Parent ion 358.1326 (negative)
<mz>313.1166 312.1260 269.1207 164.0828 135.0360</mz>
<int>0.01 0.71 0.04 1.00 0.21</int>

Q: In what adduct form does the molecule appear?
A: [M+HCOO]-
Q: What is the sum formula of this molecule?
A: C16H16FN5O
Q: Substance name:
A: (3R,4S)-1-(2-cyano-3-fluorophenyl)-4-(1-methyl-1H-pyrazol-4-yl)pyrrolidine-3-carboxamide
Q: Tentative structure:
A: Cn1cc(C2CN(c3cccc(F)c3C#N)CC2C(N)=O)cn1
Q: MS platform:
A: Bruker timsTOF Pro 2
Q: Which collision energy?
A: 20/40/60 eV combined
Q: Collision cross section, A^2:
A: 196.4
